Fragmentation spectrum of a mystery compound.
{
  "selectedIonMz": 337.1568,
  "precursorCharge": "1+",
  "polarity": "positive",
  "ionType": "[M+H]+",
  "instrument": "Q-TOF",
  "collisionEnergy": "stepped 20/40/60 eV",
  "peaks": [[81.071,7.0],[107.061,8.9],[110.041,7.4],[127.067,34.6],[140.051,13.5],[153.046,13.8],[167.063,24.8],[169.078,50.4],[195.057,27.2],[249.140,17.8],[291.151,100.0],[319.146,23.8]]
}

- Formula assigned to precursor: C17H22FN2O4+
- Formula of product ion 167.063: C8H8FN2O+
- Which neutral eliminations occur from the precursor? H2O (water) to 319.146, CH2O2 (formic acid (or H2O + CO)) to 291.151
- Neutral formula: C17H21FN2O4
- Enter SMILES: c1(NC(C)=O)cc(NC(=O)CC2(C(=O)O)CCCCC2)ccc1F
